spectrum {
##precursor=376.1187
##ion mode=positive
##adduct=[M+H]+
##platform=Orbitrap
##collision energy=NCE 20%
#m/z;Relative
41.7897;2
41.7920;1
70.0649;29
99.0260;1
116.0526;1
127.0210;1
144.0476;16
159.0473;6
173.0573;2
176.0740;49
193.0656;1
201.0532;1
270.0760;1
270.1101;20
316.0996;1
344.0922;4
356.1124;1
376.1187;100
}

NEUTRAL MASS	375.1116
FRAGMENTS	270.1101 C14H15F3NO+; 176.0740 C7H14NO2S+; 70.0649 C4H8N+
FORMULA	C17H20F3NO3S
GROUPS	ester, amide, methoxy, thioether, benzene ring, pyrrolidine, trifluoromethyl
SMILES	COC(=O)CSC1CCN(C(=O)CCc2ccc(C(F)(F)F)cc2)C1
